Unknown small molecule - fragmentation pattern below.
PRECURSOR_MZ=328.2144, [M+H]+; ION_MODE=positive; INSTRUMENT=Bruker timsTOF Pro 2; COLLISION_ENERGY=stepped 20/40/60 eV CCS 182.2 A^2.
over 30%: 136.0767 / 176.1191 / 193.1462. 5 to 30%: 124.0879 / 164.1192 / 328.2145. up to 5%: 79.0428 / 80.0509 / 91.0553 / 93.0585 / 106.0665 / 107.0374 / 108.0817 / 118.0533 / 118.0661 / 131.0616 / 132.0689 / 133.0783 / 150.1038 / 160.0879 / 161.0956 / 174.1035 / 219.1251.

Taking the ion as [M+H]+, the neutral mass is 328.2144 - 1.0073 = 327.2071 Da.
We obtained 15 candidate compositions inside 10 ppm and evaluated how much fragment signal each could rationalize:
C15H26FN5O2 +0.2 ppm, 97%
C16H30N3O2P -1.3 ppm, 98%
C18H25N5O +3.7 ppm, 100%
C15H29N5OS -6.6 ppm, 97%
Rather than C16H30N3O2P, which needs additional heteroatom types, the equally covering C18H25N5O is selected (+3.7 ppm, RDBE 9).
What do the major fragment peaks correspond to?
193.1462 C10H17N4+, loss of C8H9NO
176.1191 C10H14N3+, loss of C8H12N2O
164.1192 C9H14N3+, loss of C9H12N2O
136.0767 C8H10NO+, loss of C10H16N4
124.0879 C6H10N3+, loss of C12H16N2O
Fragment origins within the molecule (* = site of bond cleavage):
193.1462 *N1CCCC1c1ccc(N(C)C)nn1
176.1191 *CCCC(*)c1ccc(N(C)C)nn1
164.1192 *CCC(*)c1ccc(N(C)C)nn1
136.0767 *C(=O)c1cc[nH]c1CCC
Conclusion: N,N-dimethyl-6-[1-(2-propyl-1H-pyrrole-3-carbonyl)pyrrolidin-2-yl]pyridazin-3-amine, C18H25N5O, CCCc1[nH]ccc1C(=O)N1CCCC1c1ccc(N(C)C)nn1.
